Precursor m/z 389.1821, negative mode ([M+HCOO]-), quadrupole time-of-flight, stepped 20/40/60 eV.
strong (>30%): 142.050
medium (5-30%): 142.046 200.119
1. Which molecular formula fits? C18H24N4O3
2. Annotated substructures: alcohol; urea; benzene ring; pyrazole
3. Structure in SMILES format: Cc1cc(C)cc(-n2nc(NC(=O)NC3(CO)CCOC3)cc2C)c1
